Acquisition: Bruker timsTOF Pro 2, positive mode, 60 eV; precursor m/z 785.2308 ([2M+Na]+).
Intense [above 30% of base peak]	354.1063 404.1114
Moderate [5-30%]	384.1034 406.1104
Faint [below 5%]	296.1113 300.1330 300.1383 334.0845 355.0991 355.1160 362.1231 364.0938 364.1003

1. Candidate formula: C19H21F2NO3S
2. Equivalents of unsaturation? 9
